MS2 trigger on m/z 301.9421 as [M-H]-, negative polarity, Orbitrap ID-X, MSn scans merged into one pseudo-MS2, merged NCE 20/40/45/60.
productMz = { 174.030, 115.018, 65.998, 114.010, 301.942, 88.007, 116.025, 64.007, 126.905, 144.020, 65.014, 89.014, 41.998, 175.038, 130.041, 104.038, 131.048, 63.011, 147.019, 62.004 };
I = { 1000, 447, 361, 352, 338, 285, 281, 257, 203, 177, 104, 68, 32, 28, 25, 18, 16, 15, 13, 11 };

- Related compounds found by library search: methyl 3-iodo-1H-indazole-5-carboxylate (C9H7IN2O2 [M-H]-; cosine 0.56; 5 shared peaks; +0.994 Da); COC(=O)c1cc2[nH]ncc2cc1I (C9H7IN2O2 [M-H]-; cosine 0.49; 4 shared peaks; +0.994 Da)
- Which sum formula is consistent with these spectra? C8H6IN3O2
- Identify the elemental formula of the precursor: C8H5IN3O2-
- Which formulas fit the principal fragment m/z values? 174.030 C8H4N3O2-; 116.025 C6H2N3-; 115.018 C6HN3-
- Propose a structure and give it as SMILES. COC(=O)c1cnc2n[nH]c(I)c2c1
- Record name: METHYL 3-IODO-1H-PYRAZOLO[3,4-B]PYRIDINE-5-CARBOXYLATE
